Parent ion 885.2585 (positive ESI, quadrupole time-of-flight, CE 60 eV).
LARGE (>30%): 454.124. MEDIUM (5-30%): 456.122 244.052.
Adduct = [2M+Na]+
Formula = C21H25N3O3S2
Precursor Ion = C42H50N6NaO6S4+
